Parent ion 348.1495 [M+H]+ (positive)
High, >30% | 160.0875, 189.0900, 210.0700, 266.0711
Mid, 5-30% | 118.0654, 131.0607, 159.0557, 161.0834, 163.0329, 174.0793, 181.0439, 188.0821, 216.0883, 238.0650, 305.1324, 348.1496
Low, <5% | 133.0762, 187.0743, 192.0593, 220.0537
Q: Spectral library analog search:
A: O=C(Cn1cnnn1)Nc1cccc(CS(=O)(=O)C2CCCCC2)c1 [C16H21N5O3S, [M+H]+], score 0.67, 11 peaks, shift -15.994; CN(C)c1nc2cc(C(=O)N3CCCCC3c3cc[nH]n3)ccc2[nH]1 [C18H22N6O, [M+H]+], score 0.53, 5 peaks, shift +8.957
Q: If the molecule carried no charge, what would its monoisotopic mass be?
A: 347.1416
Q: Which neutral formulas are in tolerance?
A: C16H21N5O2S (+1.8 ppm), C13H20ClF2N7 (-4.2 ppm), C9H24ClFN7O2P (+5.9 ppm), C18H22ClN3O2 (+6.2 ppm); 65 CHNOPSFCl formulas within 10 ppm
Q: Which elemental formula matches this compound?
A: C16H21N5O2S
Q: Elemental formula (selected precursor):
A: C16H22N5O2S+
Q: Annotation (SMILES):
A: O=C(Cn1cnnn1)Nc1cccc(CS(=O)C2CCCCC2)c1
Q: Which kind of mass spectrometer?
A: Bruker timsTOF Pro 2
Q: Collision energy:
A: 20 eV
Q: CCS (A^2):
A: 176.5
